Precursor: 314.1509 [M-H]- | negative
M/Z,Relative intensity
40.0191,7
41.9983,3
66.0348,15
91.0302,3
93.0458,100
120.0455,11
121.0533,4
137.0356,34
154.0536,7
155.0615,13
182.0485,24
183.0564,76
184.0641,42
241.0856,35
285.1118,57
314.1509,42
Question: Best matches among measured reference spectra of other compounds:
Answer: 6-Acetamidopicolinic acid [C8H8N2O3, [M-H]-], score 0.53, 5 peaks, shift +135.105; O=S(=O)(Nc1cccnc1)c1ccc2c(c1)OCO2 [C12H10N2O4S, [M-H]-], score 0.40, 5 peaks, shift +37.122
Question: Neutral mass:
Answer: 315.1583
Question: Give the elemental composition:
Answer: C17H21N3O3
Question: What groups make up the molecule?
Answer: amide, alcohol, aniline nitrogen, benzene ring, pyridine
Question: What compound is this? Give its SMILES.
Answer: CCOc1ccc(Nc2ncccc2C(=O)NCC(C)O)cc1
Question: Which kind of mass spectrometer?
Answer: Orbitrap ID-X, MSn scans merged into one pseudo-MS2
Question: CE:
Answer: stepped or merged NCE 20/30/40/60
